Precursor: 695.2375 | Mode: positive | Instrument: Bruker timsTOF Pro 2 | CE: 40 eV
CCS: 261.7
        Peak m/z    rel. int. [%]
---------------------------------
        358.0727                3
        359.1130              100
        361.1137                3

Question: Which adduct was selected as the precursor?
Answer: [2M+Na]+
Question: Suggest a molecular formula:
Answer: C17H21ClN2O3
